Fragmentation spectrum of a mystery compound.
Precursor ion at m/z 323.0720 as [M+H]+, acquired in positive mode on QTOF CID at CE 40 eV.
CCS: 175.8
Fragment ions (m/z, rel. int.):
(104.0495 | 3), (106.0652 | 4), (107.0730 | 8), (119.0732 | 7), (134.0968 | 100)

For [M+H]+ the neutral molecule weighs 323.0720 - 1.0073 = 322.0647.
Mass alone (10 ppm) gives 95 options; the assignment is C16H16Cl2N2O, error +2.3 ppm, RDBE 9.
Major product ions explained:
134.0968 C9H12N+, loss of C7H5Cl2NO
119.0732 C8H9N+, loss of C8H8Cl2NO
107.0730 C7H9N+, loss of C9H8Cl2NO
106.0652 C7H8N+, loss of C9H9Cl2NO
104.0495 C7H6N+, loss of C9H11Cl2NO
Structural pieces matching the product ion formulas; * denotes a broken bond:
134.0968 *C(C)N(C)c1ccccc1
107.0730 *N(C)c1ccccc1
106.0652 *N(C)c1ccccc1
104.0495 *N(C)c1ccccc1
The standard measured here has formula C16H16Cl2N2O and structure c1ccccc1N(C)C(C)C(=O)Nc1ccc(Cl)cc1Cl.
